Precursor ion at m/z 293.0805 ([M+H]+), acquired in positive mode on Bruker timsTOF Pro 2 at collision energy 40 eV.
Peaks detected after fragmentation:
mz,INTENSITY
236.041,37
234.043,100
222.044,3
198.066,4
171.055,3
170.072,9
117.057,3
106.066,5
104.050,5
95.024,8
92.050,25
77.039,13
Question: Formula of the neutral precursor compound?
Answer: C13H13ClN4O2
Question: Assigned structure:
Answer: CNC(=O)CNc1cnn(-c2ccccc2)c(=O)c1Cl
Question: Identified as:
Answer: 2-[(5-chloro-6-oxo-1-phenyl-1,6-dihydropyridazin-4-yl)amino]-N-methylacetamide
